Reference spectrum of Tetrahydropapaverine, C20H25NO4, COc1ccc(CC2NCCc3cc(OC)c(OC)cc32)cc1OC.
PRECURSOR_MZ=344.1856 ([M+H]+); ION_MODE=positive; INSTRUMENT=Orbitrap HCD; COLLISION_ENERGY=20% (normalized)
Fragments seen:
151.0754 [7%] <C9H11O2+> / 189.0912 [16%] <C12H13O2+> / 192.1021 [100%] <C11H14NO2+> / 327.1593 [16%] <C20H23O4+> / 344.1856 [16%] <C20H26NO4+>
